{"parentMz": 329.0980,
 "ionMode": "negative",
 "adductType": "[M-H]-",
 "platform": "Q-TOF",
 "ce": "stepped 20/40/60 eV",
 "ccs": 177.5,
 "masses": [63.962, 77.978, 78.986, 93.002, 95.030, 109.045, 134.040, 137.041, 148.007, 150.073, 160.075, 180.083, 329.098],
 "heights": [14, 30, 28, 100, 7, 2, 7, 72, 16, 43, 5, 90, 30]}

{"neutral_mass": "330.1050", "precursor_ion": "C14H18FN2O4S-", "fragments": "180.083 C10H11FNO-, 137.041 C8H6FO-, 93.002 C2H5O2S-", "formula": "C14H19FN2O4S", "rdbe": "6", "groups": "urea; benzene ring; morpholine; aryl fluoride", "smiles": "CS(=O)(=O)CCNC(=O)N1CCOC(c2cccc(F)c2)C1"}
